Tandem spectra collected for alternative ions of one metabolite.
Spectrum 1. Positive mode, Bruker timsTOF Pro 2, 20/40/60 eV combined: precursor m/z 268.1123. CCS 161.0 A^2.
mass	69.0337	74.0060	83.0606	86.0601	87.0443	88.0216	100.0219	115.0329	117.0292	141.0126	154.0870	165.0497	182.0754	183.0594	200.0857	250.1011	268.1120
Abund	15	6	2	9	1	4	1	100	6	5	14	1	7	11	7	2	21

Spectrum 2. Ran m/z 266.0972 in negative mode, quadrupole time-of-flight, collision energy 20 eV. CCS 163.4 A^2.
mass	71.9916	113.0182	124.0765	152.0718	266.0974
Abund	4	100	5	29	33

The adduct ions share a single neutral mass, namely 267.1050 from 268.1123 as [M+H]+; 267.1045 from 266.0972 as [M-H]-.
formula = C12H17N3O2S
fragments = from the [M-H]- precursor, 152.0718 C8H10NO2-, 124.0765 C7H10NO-, 113.0182 C4H5N2S-
smiles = Cc1cc(NC(=O)CCCNC(=O)C2CC2)sn1
